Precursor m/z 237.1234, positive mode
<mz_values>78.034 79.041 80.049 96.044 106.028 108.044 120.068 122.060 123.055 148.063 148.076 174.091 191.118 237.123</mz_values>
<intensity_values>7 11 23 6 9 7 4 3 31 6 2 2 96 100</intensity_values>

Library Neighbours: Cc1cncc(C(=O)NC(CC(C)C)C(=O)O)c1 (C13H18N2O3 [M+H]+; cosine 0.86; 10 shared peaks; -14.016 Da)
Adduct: [M+H]+
Formula: C12H16N2O3
Smiles: c1ncccc1C(=O)NC(C)(C(=O)O)C(C)C
Instrument: Orbitrap ID-X
Collision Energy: NCE 20/30/60 merged
